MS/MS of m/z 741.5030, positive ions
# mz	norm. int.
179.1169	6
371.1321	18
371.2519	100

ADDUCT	[2M+H]+
FORMULA	C20H30N6O
FRAGMENTS	371.2519 C20H31N6O+; 179.1169 C10H15N2O+
SMILES	Cc1c(C(=O)N2CCC(N(C)c3cccnn3)CC2)cnn1CCC(C)C
INSTRUMENT	Bruker timsTOF Pro 2
COLLISION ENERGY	40 eV
CCS	268.8
